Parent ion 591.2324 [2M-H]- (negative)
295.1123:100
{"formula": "C14H20N2O3S", "instrument": "Bruker timsTOF Pro 2", "collision_energy": "20 eV", "ccs": "231.6"}
